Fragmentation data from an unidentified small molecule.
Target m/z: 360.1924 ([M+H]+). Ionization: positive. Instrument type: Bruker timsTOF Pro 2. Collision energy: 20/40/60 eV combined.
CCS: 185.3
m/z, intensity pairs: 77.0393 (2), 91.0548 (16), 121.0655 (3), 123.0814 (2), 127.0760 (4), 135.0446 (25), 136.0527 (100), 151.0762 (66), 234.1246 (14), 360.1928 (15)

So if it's [M+H]+, the molecule itself is 360.1924 - 1.0073 = 359.1851 Da.
Mass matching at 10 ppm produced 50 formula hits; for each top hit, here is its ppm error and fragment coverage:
C12H25N9O2S -0.2 ppm, 100%
C16H26FN3O5 -1.5 ppm, 100%
C19H25N3O4 +1.7 ppm, 100%
C17H30NO5P -2.9 ppm, 100%
Tie-break: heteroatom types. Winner C19H25N3O4 (+1.7 ppm, RDBE 9); runner-up C12H25N9O2S needs more element kinds.
Observed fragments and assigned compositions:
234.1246 C12H16N3O2+, loss of C7H10O2
151.0762 C9H11O2+, loss of C10H15N3O2
135.0446 C8H7O2+, loss of C11H19N3O2
127.0760 C7H11O2+, loss of C12H15N3O2
91.0548 C7H7+, loss of C12H19N3O4; benzyl/tropylium
Output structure COc1cccc(Cn2nccc2NC(=O)CCC2CCCO2)c1OC, formula C19H25N3O4.
Isomeric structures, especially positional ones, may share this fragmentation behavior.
